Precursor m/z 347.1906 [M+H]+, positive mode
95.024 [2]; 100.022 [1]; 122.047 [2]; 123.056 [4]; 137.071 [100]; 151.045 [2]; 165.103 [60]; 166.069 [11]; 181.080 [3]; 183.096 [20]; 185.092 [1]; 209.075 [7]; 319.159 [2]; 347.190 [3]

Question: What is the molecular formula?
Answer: C18H26N4OS
Question: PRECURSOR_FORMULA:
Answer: C18H27N4OS+
Question: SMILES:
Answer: CCn1nc(C(C)C)cc1C(=O)N1CCC(c2ncc(C)s2)CC1
Question: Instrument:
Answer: Bruker timsTOF Pro 2
Question: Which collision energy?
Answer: 40 eV
Question: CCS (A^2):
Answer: 192.5
